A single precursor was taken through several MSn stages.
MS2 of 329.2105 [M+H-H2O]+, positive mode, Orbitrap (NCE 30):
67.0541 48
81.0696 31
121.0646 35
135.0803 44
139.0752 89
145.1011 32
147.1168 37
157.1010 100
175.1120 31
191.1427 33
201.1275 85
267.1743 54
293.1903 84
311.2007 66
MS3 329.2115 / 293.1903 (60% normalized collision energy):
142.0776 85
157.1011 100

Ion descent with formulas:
C21H29O3+, minus H4O2 gives C21H25O+
Question: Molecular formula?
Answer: C21H30O4
Question: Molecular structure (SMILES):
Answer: CC(=O)C1=CCC2C3CC=C4CC(O)CC(O)C4(C)C3C(O)CC12C
